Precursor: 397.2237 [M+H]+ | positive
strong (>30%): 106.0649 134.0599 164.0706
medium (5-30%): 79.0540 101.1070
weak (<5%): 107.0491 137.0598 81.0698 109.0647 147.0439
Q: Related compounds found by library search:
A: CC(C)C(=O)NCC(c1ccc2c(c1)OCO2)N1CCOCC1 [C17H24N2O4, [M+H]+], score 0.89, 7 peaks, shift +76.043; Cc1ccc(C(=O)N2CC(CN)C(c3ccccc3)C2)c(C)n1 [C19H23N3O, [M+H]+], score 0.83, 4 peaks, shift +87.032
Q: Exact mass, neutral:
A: 396.2161
Q: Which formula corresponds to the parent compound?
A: C22H28N4O3
Q: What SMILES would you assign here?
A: Cc1ccc(NC(=O)NCC(c2ccc3c(c2)OCO3)N2CCN(C)CC2)cc1
Q: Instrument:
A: Orbitrap ID-X
Q: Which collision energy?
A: 60% (normalized)
